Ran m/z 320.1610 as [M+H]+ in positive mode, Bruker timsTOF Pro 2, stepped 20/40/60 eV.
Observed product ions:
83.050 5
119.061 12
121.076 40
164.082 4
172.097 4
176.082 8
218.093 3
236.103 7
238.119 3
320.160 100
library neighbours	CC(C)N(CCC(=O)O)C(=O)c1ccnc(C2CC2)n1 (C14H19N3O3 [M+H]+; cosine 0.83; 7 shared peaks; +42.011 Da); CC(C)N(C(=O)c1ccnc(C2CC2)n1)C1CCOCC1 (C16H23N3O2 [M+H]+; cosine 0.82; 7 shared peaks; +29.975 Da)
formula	C16H21N3O4
precursor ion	C16H22N3O4+
fragments	236.103 C11H14N3O3+; 176.082 C9H10N3O+; 121.076 C7H9N2+; 119.061 C7H7N2+; 83.050 C5H7O+
smiles	C(=O)(O)CCN(C(=O)c1ccnc(C2CC2)n1)C1CCOCC1
